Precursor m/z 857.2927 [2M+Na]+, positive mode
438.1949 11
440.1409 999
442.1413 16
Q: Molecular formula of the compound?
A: C24H23N3O2S
Q: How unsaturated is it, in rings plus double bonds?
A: 15
Q: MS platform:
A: Bruker timsTOF Pro 2
Q: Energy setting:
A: 40 eV
Q: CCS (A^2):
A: 283.8
